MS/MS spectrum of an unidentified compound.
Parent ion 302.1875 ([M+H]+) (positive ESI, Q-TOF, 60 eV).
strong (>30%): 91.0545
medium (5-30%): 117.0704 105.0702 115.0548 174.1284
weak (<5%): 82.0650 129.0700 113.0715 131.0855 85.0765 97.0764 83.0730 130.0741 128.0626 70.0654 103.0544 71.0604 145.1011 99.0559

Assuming [M+H]+, what neutral mass results? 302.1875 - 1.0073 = 301.1802 Da.
Considering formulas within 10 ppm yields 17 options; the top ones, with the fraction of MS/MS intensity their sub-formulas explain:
C14H24FN3O3 +0.2 ppm, 80%
C17H23N3O2 +4.0 ppm, 94%
C12H21F2N7 -8.1 ppm, 88%
C10H20FN9O +9.1 ppm, 89%
C22H23N -9.4 ppm, 85%
Formula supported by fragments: C17H23N3O2, +4.0 ppm, RDBE 8.
Top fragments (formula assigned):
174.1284 C12H16N+, loss of C5H8N2O2
131.0855 C10H11+, loss of C7H13N3O2
129.0700 C10H9+, loss of C7H15N3O2
117.0704 C9H9+, loss of C8H15N3O2
115.0548 C9H7+, loss of C8H17N3O2
113.0715 C5H9N2O+, loss of C12H15NO
105.0702 C8H9+, loss of C9H15N3O2
91.0545 C7H7+, loss of C10H17N3O2; benzyl/tropylium
82.0650 C5H8N+, loss of C12H16N2O2
Identification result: 4-[2-(2-benzylpyrrolidin-1-yl)acetyl]piperazin-2-one (C17H23N3O2) with SMILES C1C(=O)NCCN1C(=O)CN1CCCC1Cc1ccccc1.
